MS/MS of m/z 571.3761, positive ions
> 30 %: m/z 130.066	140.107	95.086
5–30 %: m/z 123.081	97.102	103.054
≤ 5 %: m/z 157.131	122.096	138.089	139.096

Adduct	[2M+H]+
Formula	C17H23N3O
Fragments	140.107 C8H14NO+, 130.066 C9H8N+, 95.086 C7H11+
Smiles	NC(=O)C1CCC(CNC(C)c2cccc(C#N)c2)CC1
Instrument	Bruker timsTOF Pro 2
Collision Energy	60 eV
Ccs	237.6
